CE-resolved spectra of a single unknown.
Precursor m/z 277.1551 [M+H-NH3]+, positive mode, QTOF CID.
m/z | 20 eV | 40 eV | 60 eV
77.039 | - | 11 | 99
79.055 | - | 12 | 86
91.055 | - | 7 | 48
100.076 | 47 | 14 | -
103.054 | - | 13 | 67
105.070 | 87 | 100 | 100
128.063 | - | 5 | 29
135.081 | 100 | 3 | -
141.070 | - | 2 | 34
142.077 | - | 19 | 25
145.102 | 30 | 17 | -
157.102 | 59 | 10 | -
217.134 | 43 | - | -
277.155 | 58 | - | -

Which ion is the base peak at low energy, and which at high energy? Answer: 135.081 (C9H11O+) and 105.070 (C8H9+), respectively.
Formula	C15H23N3O3
Smiles	COCc1cccc(CNC(=O)NCC(C)(C)C(N)=O)c1
